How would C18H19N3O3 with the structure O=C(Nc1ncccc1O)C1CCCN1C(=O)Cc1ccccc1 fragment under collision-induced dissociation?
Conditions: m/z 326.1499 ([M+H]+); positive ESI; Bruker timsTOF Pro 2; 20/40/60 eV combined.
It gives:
intense (30-100%)	216.102 [C13H14NO2+] 188.107 [C12H14NO+] 91.055 [C7H7+] 70.066 [C4H8N+]
moderate (5-30%)	326.150 [C18H20N3O3+] 308.140 [C18H18N3O2+] 111.056 [C5H7N2O+]
faint (0-5%)	229.098 [C13H13N2O2+] 211.087 [C13H11N2O+] 208.108 [C10H14N3O2+]
CCS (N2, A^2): 173.7
